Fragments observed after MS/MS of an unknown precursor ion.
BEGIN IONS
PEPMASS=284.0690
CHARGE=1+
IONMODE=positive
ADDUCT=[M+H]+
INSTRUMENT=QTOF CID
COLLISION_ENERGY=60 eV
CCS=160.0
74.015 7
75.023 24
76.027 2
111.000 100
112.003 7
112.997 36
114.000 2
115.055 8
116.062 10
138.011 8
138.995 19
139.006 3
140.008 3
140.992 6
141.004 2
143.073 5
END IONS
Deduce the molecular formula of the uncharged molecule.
C13H14ClNO4
In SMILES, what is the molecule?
COC(=O)C1(NC(=O)c2ccc(Cl)cc2)CCOC1
Record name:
methyl 3-(4-chlorobenzamido)oxolane-3-carboxylate
